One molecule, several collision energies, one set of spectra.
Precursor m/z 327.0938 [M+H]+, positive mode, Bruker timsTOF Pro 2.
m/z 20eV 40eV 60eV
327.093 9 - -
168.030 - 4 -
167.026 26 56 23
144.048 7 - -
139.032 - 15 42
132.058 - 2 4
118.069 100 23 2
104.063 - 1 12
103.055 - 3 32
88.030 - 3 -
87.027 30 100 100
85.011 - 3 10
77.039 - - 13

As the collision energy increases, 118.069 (C5H12NS+) gives way to 87.027 (C4H7S+) as the dominant ion.
Determine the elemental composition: C15H19ClN2O2S
Resolved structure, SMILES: CN(C(=O)NCc1cc(Cl)cc2c1OCC2)C1CCSC1
